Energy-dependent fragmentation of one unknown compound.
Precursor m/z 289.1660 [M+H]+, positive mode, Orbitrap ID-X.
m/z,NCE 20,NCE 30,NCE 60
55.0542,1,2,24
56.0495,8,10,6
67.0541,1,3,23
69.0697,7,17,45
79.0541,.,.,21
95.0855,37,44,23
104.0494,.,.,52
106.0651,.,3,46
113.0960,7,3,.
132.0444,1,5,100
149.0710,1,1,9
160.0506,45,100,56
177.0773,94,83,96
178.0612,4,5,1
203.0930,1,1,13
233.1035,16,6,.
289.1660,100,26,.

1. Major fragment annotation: 233.1035 C11H13N4O2+, 203.0930 C10H11N4O+, 177.0773 C8H9N4O+, 160.0506 C8H6N3O+, 106.0651 C7H8N+, 95.0855 C7H11+, 79.0541 C6H7+, 69.0697 C5H9+
2. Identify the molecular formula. C15H20N4O2
3. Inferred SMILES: Cn1nnc2cc(C(=O)NC3CCOC(C)(C)C3)ccc21
